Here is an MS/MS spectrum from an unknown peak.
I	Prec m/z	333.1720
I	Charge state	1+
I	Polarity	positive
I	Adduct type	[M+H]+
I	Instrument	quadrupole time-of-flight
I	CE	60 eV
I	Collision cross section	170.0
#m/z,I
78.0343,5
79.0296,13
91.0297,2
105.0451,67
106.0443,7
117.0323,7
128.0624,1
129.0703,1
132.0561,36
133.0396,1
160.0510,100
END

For [M+H]+ the neutral molecule weighs 333.1720 - 1.0073 = 332.1647.
Taking C20H20N4O from the 40 candidates at 10 ppm (+3.0 ppm error, RDBE 13).
The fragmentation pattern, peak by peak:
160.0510 C8H6N3O+, loss of C12H15N
132.0561 C7H6N3+, loss of C13H15NO
78.0343 C5H4N+, loss of C15H17N3O
Structure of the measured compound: N-({2',3'-dihydrospiro[cyclopropane-1,1'-inden]-3-yl}methyl)-2-methylpyrazolo[1,5-a]pyrimidine-3-carboxamide, C20H20N4O, Cc1nn2cccnc2c1C(=O)NCC1CC12CCc1ccccc12.
